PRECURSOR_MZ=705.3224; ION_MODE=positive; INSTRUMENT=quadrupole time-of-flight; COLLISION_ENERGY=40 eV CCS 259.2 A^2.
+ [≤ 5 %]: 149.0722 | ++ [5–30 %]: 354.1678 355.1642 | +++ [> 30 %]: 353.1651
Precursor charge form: [2M+H]+. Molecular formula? C16H24N4O3S. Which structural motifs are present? amide; sulfonamide; pyridine. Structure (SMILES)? CN(C)c1ccc(C(=O)N2CC(S(=O)(=O)NC3CCCC3)C2)cn1.
